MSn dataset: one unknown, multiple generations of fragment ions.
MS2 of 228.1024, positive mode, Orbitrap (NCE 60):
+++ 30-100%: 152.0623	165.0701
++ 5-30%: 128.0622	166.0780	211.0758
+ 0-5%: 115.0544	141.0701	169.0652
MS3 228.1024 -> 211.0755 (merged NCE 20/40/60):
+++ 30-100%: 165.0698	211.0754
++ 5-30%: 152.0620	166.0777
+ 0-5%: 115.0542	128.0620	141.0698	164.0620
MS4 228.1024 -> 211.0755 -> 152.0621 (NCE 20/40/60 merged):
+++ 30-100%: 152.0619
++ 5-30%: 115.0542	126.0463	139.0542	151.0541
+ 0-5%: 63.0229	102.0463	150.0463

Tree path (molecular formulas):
C14H14NO2+ -(H3N)-> C14H11O2+ -(C2H3O2)-> C12H8+
Which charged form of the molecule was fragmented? [M+H]+
What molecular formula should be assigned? C14H13NO2
Molecular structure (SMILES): NCc1ccc(-c2cccc(C(=O)O)c2)cc1
